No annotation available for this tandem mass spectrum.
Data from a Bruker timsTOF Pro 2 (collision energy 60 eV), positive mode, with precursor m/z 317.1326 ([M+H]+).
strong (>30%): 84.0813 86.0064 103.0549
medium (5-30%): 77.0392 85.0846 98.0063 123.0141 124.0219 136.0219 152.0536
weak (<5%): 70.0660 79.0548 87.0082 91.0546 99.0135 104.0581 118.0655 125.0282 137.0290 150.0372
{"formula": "C17H20N2O2S", "smiles": "O=C(C(O)Cc1ccccc1)N1CCCCC1c1nccs1"}
